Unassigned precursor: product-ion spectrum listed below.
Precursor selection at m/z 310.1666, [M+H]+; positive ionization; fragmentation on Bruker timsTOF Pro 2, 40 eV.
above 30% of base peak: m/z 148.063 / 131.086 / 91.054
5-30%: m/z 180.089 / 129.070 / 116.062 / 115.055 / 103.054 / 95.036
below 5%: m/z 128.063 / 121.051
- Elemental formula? C17H19N5O
- Structural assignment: COCc1cc(NCC2CC2c2ccccc2)n2ncnc2n1
